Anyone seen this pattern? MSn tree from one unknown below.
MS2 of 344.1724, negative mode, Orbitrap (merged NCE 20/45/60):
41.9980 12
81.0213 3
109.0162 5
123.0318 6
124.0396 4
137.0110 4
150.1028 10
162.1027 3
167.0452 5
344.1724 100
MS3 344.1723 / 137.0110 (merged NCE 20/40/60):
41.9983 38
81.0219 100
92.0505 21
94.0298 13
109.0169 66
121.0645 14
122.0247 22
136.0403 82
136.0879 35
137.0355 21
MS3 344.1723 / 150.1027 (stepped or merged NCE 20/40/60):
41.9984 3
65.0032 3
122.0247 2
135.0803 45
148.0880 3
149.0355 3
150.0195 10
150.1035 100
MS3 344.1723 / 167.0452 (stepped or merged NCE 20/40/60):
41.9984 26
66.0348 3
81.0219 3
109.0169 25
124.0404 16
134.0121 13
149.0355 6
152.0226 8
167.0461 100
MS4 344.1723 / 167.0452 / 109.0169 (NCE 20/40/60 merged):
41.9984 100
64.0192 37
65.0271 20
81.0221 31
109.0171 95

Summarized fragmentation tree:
C17H22N5O3-, minus C9H10N2O3 gives C8H12N3-
C17H22N5O3-, minus C10H15N3 gives C7H7N2O3-
Adduct: [M-H]-
Formula: C17H23N5O3
Smiles: CCc1nc(C2CCN(C(=O)c3ccc(OC)nc3OC)CC2)n[nH]1
Name: 3-[4-(5-ETHYL-4H-1,2,4-TRIAZOL-3-YL)PIPERIDINE-1-CARBONYL]-2,6-DIMETHOXYPYRIDINE
